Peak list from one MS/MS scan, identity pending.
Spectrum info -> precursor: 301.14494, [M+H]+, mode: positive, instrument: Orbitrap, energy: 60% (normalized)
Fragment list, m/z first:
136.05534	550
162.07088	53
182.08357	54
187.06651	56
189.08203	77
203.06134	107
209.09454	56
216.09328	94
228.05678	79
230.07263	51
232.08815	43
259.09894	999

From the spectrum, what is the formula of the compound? C16H17FN4O. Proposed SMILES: Cc1nnc(OC(C)C)c2nn(-c3ccccc3F)c(C)c12.
